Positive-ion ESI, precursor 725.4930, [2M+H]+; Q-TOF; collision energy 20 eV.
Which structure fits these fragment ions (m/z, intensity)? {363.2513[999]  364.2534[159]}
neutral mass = 362.2430
formula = C18H30N6O2
fragments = 363.2513 C18H31N6O2+
